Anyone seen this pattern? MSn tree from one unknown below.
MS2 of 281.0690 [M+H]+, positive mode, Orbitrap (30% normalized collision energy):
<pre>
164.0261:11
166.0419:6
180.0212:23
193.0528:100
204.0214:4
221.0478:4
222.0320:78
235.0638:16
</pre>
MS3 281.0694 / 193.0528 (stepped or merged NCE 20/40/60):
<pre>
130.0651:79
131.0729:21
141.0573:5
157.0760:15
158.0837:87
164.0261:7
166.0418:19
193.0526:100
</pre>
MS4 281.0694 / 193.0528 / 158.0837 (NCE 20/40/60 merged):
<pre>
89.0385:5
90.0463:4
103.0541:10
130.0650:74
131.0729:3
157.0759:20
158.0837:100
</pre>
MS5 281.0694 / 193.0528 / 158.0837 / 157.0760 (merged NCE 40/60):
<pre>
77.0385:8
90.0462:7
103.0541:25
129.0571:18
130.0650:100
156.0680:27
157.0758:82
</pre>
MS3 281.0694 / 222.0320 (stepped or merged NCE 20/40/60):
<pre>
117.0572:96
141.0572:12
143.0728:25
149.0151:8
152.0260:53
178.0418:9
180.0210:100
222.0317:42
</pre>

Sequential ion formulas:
C13H14ClN2O3+, minus C3H4O3 gives C10H10ClN2+, minus Cl gives C10H10N2+, minus H gives C10H9N2+
C13H14ClN2O3+, minus C2H5NO gives C11H9ClNO2+
FORMULA	C13H13ClN2O3
SMILES	c12[nH]cc(CC(NC(C)=O)C(=O)O)c1cccc2Cl
